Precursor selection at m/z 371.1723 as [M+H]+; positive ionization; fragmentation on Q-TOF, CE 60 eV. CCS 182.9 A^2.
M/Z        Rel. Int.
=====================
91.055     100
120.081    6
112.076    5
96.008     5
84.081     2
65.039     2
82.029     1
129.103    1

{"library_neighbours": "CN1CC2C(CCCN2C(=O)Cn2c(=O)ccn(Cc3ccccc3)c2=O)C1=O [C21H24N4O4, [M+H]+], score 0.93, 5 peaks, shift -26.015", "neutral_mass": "370.1641", "formula": "C19H22N4O4", "fragments": "112.076 C6H10NO+; 96.008 C4H2NO2+; 91.055 C7H7+", "diagnostic_ions": "91.055 = benzyl/tropylium; 84.081 = tetrahydropyridinium (piperidine type)", "smiles": "NC(=O)C1CCN(C(=O)Cn2c(=O)ccn(Cc3ccccc3)c2=O)CC1", "name": "1-[2-(3-benzyl-2,6-dioxo-1,2,3,6-tetrahydropyrimidin-1-yl)acetyl]piperidine-4-carboxamide"}
